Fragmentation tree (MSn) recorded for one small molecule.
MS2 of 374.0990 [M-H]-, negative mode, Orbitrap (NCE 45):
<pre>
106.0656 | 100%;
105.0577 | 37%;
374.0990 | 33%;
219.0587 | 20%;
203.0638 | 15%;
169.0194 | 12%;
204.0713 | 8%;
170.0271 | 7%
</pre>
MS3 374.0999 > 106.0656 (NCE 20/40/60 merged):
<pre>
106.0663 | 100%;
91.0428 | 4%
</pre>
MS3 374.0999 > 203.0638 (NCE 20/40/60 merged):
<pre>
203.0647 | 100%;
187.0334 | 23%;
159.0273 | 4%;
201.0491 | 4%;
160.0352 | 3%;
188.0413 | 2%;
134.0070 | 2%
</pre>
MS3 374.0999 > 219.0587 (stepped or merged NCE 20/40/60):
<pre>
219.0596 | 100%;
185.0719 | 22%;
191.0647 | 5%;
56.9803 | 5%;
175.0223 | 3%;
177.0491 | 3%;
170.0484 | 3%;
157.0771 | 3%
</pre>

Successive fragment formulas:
C18H20N3O2S2- -(C11H12N2O2S2)-> C7H8N-
C18H20N3O2S2- -(C7H9NO2S)-> C11H11N2S-
- Deduce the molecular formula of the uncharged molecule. C18H21N3O2S2
- Enter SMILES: c1(C)cccc(NS(=O)(=O)c2c(C)sc(C)c2-c2n[nH]c(C)c2C)c1
- State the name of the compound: 4-(3,4-DIMETHYL-1H-PYRAZOL-5-YL)-2,5-DIMETHYL-N-(3-METHYLPHENYL)THIOPHENE-3-SULFONAMIDE
